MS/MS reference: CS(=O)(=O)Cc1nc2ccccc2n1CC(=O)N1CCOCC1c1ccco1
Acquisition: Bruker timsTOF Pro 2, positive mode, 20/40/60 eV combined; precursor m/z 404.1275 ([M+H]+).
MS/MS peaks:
# m/z;Abundance
131.061;0.35
133.076;0.08
145.077;0.14
146.084;0.86
152.071;0.08
173.071;0.05
202.098;0.04
294.091;0.05
295.132;0.05
324.135;0.05
325.142;0.07
404.128;1.00
Collision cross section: 191.7
